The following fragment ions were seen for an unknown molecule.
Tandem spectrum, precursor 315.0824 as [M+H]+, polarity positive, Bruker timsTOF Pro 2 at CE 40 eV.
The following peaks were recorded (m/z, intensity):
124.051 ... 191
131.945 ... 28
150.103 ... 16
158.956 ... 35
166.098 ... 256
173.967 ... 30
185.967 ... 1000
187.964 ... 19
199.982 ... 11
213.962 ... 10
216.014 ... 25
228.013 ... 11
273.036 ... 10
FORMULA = C12H19BrN4O
SMILES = CCCNC(=O)CN(CCC)c1ncncc1Br
